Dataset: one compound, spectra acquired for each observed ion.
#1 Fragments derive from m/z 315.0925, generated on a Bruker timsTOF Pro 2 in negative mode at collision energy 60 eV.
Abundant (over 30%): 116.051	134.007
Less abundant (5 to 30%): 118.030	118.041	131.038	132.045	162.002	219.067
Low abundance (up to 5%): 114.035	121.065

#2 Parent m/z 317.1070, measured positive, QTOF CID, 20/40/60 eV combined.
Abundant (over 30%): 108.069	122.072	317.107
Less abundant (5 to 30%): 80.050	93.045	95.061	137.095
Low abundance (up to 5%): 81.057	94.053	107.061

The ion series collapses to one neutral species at 316.0998 from 315.0925 as [M-H]-, 316.0997 from 317.1070 as [M+H]+.
- What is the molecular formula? C15H16N4O2S
- Which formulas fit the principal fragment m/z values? from the [M-H]- precursor, 162.002 C8H4NOS-; 134.007 C7H4NS-; 118.041 C6H4N3-; 116.051 C8H6N-; 114.035 C8H4N-
- 2D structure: Cc1cc(C#N)ccc1S(=O)(=O)Nc1cnccc1N(C)C
